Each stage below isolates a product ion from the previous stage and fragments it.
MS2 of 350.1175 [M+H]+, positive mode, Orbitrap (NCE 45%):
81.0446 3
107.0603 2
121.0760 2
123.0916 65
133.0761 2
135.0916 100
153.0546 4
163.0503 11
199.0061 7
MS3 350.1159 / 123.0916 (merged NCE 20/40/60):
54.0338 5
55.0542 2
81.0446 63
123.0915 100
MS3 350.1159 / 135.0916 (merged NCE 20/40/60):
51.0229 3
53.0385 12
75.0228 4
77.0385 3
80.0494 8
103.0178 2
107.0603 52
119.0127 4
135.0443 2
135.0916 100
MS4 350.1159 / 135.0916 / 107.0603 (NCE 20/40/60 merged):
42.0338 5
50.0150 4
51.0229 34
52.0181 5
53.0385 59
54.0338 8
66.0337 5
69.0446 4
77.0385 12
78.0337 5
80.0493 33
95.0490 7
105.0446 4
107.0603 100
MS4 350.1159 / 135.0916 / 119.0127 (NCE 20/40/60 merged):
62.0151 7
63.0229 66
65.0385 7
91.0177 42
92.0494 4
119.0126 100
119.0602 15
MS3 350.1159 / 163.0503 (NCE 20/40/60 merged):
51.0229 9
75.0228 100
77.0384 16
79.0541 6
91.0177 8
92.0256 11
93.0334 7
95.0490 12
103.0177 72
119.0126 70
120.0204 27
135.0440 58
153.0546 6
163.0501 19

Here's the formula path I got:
C16H20N3O4S+, minus C9H9NO4S gives C7H11N2+
C16H20N3O4S+, minus C8H9NO4S gives C8H11N2+, minus C2H4 gives C6H7N2+
Candidate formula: C16H19N3O4S. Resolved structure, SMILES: COC(=O)c1ccc(S(=O)(=O)NCc2cnn3c2CCCC3)cc1.
